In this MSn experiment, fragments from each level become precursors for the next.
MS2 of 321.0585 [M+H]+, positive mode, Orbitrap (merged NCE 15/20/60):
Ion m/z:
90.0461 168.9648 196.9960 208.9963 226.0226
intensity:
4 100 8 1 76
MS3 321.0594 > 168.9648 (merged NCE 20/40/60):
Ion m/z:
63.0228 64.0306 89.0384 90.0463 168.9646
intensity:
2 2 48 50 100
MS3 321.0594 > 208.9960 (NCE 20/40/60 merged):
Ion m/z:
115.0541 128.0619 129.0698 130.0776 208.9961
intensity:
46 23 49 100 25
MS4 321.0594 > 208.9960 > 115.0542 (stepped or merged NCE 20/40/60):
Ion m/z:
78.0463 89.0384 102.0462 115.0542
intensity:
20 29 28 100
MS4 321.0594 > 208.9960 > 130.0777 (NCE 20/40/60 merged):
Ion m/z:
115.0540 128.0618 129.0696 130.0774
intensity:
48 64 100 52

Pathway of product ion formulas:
C15H18BrN2O+ -(C8H12N2O)-> C7H6Br+
C15H18BrN2O+ -(C5H8N2O)-> C10H10Br+ -(Br)-> C10H10+
Which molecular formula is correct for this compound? C15H17BrN2O. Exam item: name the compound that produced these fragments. N-(4-bromobenzyl)-2-(pyridin-2-yloxy)propan-1-amine. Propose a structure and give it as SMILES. CC(CNCc1ccc(Br)cc1)Oc1ccccn1.
